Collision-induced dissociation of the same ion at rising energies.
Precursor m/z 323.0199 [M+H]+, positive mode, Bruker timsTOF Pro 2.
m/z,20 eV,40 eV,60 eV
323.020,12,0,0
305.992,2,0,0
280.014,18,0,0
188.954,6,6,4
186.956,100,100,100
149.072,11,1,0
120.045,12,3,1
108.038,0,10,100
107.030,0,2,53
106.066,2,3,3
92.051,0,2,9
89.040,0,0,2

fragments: 280.014 C13H12BrFN+; 186.956 C7H5BrF+; 149.072 C8H9N2O+; 120.045 C7H6NO+; 108.038 C7H5F+; 107.030 C7H4F+
formula: C14H12BrFN2O
smiles: O=C(N)c1cccc(NCc2c(F)cccc2Br)c1
